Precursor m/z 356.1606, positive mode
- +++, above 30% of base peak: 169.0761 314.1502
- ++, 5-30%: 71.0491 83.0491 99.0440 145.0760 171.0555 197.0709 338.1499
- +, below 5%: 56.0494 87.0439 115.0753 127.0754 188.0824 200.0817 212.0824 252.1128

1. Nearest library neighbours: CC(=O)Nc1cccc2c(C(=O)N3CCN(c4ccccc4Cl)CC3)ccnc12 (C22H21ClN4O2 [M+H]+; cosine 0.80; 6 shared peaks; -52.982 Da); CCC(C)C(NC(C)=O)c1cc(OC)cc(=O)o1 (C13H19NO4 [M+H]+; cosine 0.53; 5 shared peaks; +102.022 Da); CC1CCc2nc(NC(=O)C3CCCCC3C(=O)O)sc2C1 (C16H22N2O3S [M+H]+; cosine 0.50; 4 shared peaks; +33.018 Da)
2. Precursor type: [M+H]+
3. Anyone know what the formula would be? C19H21N3O4
4. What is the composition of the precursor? C19H22N3O4+
5. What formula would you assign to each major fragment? 338.1499 C19H20N3O3+, 314.1502 C17H20N3O3+, 197.0709 C12H9N2O+, 171.0555 C10H7N2O+, 169.0761 C11H9N2+, 145.0760 C9H9N2+, 99.0440 C5H7O2+, 83.0491 C5H7O+
6. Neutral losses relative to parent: H2O (water) to 338.1499, C2H2O (ketene) to 314.1502
7. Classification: Quinolines and derivatives
8. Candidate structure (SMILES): CC(=O)Nc1cccc2c(C(=O)N3CCC4(CC3)OCCO4)ccnc12
9. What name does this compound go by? N-(4-{1,4-DIOXA-8-AZASPIRO[4.5]DECANE-8-CARBONYL}QUINOLIN-8-YL)ACETAMIDE
10. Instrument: Orbitrap ID-X
11. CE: NCE 45
